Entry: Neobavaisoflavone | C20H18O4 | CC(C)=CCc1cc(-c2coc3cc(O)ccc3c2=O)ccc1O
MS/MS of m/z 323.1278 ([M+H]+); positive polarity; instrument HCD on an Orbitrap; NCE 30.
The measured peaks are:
minor [below 5%] at m/z 239.0708.
intermediate [5-30%] at m/z 323.1284.
dominant [above 30% of base peak] at m/z 69.0699, 255.0656, 267.0657.
